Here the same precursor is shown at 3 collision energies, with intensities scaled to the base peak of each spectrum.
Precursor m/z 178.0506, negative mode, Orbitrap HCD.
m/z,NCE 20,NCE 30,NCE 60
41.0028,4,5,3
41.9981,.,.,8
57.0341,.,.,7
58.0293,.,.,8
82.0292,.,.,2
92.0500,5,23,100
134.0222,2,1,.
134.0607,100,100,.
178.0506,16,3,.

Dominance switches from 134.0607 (C8H8NO-) to 92.0500 (C6H6N-) across the collision energy range.
- Precursor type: [M-H]-
- What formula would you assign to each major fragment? 134.0607 C8H8NO-; 92.0500 C6H6N-
- Which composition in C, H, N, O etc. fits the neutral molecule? C9H9NO3
- Annotated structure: C(C)(=O)Nc1ccc(C(=O)O)cc1
- Which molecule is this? 4-Acetamidobenzoic acid
- Natural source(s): Baeospora myosura
